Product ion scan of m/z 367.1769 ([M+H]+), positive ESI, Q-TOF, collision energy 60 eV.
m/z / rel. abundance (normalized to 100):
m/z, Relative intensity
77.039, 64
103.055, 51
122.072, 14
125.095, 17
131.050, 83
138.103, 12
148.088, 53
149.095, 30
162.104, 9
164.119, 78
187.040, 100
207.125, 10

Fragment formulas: 207.125 C10H15N4O+, 187.040 C11H7O3+, 164.119 C9H14N3+, 148.088 C8H10N3+, 138.103 C7H12N3+, 131.050 C9H7O+, 122.072 C6H8N3+, 77.039 C6H5+. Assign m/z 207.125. C10H15N4O+. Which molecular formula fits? C20H22N4O3. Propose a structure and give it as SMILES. C(C)(C)c1nc2n(n1)CC(NC(=O)c1ccc(Oc3ccccc3)o1)CC2. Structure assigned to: 5-phenoxy-N-[2-(propan-2-yl)-5H,6H,7H,8H-[1,2,4]triazolo[1,5-a]pyridin-6-yl]furan-2-carboxamide.
